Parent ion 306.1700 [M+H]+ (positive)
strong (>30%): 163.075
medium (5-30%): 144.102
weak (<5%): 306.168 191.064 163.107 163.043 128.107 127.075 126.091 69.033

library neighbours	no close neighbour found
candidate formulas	C17H23NO4 (+0.1 ppm), C14H24FNO5 (-3.7 ppm), C12H23F4NO3 (+4.3 ppm), C18H24FNS (+4.5 ppm); 10 CHNOPSFCl formulas within 5 ppm
formula	C17H23NO4
smiles	C1(NC(=O)C2CCOC2CC)CCOc2ccc(OC)cc21
instrument	Orbitrap ID-X
collision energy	NCE 15
